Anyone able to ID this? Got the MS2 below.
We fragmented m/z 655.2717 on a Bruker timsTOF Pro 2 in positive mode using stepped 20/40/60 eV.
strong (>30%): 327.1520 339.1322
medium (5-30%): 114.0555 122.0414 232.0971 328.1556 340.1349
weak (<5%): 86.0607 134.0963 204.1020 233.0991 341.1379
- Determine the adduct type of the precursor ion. [2M+Na]+
- Formula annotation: C17H20N2O4
- Which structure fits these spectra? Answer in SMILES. CCc1ccc2occ(C(=O)N3CCOC(C)C3C(N)=O)c2c1
